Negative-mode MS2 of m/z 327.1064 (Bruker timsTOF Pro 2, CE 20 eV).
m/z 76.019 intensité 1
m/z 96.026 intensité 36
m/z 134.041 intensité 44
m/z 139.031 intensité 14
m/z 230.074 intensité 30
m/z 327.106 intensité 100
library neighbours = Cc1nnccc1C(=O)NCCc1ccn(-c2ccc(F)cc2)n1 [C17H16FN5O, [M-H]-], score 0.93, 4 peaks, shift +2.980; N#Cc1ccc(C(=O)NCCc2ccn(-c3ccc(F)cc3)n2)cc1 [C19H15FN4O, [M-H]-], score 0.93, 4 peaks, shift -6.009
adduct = [M-H]-
formula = C17H14F2N4O
fragments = 230.074 C12H9FN3O-; 139.031 C6H4FN2O-; 96.026 C5H3FN-
smiles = O=C(NCCc1ccn(-c2ccc(F)cc2)n1)c1cncc(F)c1
name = 5-fluoro-N-{2-[1-(4-fluorophenyl)-1H-pyrazol-3-yl]ethyl}pyridine-3-carboxamide
